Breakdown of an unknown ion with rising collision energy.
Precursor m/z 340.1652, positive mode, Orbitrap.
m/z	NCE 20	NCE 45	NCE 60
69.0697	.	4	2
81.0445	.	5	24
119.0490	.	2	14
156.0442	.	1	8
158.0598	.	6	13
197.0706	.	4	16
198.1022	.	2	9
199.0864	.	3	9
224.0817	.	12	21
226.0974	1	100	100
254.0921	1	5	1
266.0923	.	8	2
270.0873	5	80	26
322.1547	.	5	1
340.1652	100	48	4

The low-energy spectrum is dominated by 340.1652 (C19H22N3O3+), the high-energy spectrum by 226.0974 (C13H12N3O+).
Which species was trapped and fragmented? [M+H]+. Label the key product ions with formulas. 270.0873 C14H12N3O3+; 226.0974 C13H12N3O+; 224.0817 C13H10N3O+; 119.0490 C8H7O+. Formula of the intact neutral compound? C19H21N3O3. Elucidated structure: Cc1cc(-c2ccc(OCCC(C)C)cc2)nc2cc(C(=O)O)nn12.
